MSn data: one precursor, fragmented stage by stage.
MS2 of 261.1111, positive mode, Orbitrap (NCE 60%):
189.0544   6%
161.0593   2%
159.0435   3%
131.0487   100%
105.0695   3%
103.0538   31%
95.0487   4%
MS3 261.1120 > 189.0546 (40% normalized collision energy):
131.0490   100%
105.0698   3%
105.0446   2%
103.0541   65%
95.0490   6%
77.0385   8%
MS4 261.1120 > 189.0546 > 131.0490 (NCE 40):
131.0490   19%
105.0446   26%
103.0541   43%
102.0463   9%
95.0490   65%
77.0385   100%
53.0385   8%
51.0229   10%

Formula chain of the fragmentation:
C15H17O4+ -(C4H8O)-> C11H9O3+ -(C2H2O2)-> C9H7O+
Q: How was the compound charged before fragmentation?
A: [M+H]+
Q: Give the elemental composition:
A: C15H16O4
Q: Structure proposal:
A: COc1ccc2ccc(=O)oc2c1CC(=O)C(C)C
Q: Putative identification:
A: Isomeranzin
